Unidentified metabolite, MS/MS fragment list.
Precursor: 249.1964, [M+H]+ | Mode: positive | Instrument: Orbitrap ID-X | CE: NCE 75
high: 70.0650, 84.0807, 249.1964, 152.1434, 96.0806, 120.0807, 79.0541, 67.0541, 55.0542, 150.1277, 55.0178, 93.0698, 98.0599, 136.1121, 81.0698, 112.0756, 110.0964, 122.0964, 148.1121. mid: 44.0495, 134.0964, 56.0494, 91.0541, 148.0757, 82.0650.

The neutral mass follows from [M+H]+ as 249.1964 - 1.0073 = 248.1891 Da.
Against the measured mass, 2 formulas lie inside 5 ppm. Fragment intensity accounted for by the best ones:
C15H24N2O +1.0 ppm, 100%
C12H25FN2O2 -3.6 ppm, 29%
Note: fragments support C15H24N2O best. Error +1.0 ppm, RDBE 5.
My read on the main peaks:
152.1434 C10H18N+, loss of C5H7NO
120.0807 C8H10N+, loss of C7H15NO
96.0806 C6H10N+, loss of C9H15NO
84.0807 C5H10N+, loss of C10H15NO; tetrahydropyridinium (piperidine type)
79.0541 C6H7+, loss of C9H18N2O
70.0650 C4H8N+, loss of C11H17NO
67.0541 C5H7+, loss of C10H18N2O
Cleaved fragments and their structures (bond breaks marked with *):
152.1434 *CC1CCCN2CCCC(*)C12
Structural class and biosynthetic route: Alkaloids; Lysine alkaloids
It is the C15H24N2O compound drawn as O=C1CCCC2C3CCCN4CCCC(CN12)C34.
